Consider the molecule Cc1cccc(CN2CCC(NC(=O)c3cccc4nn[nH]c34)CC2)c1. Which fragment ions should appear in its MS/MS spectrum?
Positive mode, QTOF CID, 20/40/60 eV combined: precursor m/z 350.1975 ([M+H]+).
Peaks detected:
(105.070 100)  (350.199 64)  (188.144 12)  (77.039 8)  (79.055 7)  (103.055 6)  (186.128 6)  (82.066 5)  (322.193 3)  (146.035 2)
